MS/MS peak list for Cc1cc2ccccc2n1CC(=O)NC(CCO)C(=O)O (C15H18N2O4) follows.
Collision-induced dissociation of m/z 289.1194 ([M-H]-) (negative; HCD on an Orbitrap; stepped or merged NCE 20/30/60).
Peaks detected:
41.9981 / 6
44.0137 / 4
55.0185 / 2
72.0450 / 4
98.0243 / 10
99.0083 / 4
100.0399 / 2
118.0505 / 100
129.0579 / 2
130.0659 / 2
144.0812 / 5
188.0712 / 8
245.1291 / 11
271.1083 / 7
289.1194 / 59
